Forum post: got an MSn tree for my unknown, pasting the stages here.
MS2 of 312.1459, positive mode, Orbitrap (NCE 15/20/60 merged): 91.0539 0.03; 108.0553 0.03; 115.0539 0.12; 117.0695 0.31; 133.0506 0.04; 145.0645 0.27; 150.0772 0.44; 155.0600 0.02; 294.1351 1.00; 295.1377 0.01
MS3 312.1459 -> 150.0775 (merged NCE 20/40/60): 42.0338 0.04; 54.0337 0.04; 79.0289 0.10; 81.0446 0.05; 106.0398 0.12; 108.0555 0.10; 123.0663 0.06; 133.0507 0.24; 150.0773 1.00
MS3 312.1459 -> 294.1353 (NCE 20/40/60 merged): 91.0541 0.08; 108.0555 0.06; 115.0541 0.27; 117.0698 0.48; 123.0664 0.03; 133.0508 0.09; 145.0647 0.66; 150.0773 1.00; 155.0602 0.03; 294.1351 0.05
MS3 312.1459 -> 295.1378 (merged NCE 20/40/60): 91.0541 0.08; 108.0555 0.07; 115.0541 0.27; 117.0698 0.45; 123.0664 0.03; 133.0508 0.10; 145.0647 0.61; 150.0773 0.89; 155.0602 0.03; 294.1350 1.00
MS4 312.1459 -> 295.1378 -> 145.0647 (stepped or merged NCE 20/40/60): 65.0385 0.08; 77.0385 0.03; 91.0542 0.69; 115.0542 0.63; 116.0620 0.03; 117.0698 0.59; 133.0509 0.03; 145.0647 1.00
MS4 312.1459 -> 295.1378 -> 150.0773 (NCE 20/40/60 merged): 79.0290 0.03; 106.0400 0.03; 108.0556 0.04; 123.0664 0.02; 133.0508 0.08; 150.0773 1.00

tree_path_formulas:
C16H18N5O2+ -(C10H10O2)-> C6H8N5+
C16H18N5O2+ -(H2O)-> C16H16N5O+
Ionization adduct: [M+H]+. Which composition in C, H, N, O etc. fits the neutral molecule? C16H17N5O2. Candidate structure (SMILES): Cn1cnc2c(NCC3(O)CCOc4ccccc43)ncnc21.
